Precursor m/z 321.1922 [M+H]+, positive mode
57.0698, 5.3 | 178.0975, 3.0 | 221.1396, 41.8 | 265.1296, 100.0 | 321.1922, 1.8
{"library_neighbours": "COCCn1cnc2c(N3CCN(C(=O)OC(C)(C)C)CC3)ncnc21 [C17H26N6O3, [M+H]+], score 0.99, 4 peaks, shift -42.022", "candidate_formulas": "C16H24N4O3 (+0.3 ppm), C9H24N10OS (-1.9 ppm), C13H25FN4O4 (-3.3 ppm); 10 CHNOPSFCl formulas within 5 ppm", "formula": "C16H24N4O3", "neutral_losses": "C4H8 (butene) to 265.1296, C5H8O2 (a Boc group, as isobutene + CO2) to 221.1396", "smiles": "CC(C)(C)OC(=O)N1CCN(c2nc(C3CC3)cc(=O)[nH]2)CC1", "instrument": "Orbitrap ID-X", "collision_energy": "20% (normalized)"}
